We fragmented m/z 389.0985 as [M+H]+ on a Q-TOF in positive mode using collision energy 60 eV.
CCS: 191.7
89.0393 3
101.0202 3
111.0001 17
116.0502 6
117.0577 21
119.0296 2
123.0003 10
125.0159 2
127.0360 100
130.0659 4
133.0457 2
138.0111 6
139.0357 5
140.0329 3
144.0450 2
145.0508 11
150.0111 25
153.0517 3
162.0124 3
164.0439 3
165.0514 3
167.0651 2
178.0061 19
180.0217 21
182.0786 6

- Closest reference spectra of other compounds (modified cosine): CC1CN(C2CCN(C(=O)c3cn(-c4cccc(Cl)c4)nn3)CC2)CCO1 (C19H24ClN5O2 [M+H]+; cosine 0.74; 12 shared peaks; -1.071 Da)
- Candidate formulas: C19H15ClF2N4O (+2.5 ppm), C14H15F3N6O2S (-4.4 ppm), C14H21ClF3N2O3P (-4.7 ppm), C11H21N2O11P (+7.5 ppm); 183 CHNOPSFCl formulas within 10 ppm
- what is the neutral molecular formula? C19H15ClF2N4O
- Parent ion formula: C19H16ClF2N4O+
- Identify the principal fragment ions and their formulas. 182.0786 C10H10F2N+; 145.0508 C7H5N4+; 139.0357 C8H5F2+; 127.0360 C7H5F2+; 111.0001 C6H4Cl+
- Present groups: amide, benzene ring, pyrrolidine, aryl fluoride, aryl chloride
- Structure, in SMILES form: n1(-c2cccc(Cl)c2)cc(C(=O)N2CCC(c3c(F)cccc3F)C2)nn1
